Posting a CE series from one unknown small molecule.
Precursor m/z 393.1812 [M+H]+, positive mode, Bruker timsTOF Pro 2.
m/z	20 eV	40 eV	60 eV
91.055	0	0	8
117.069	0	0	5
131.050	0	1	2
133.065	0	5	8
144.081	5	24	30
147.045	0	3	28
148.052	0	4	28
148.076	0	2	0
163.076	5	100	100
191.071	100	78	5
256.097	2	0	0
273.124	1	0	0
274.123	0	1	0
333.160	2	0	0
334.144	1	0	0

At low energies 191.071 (C11H11O3+) dominates the spectrum; 163.076 (C10H11O2+) does so at high energies.
Fragments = 191.071 C11H11O3+; 163.076 C10H11O2+; 148.052 C9H8O2+; 147.045 C9H7O2+; 144.081 C10H10N+
Formula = C23H24N2O4
Smiles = COC(=O)C(NC(=O)CC(C)c1c[nH]c2ccccc12)c1ccc2c(c1)CCO2
Name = methyl 2-(2,3-dihydro-1-benzofuran-5-yl)-2-[3-(1H-indol-3-yl)butanamido]acetate
